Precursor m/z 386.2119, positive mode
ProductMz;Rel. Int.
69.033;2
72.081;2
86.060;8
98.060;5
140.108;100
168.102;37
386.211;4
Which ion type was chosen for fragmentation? [M+H]+. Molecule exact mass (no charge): 385.2035. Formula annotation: C18H31N3O4S. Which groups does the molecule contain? amide, lactam, sulfonamide, piperidine, pyrrolidine. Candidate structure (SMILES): CC(C)C(C(=O)N1CCC(S(=O)(=O)N2CCCC2)CC1)N1CCCC1=O. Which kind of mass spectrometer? Bruker timsTOF Pro 2. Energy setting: 20/40/60 eV combined. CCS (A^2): 183.1.
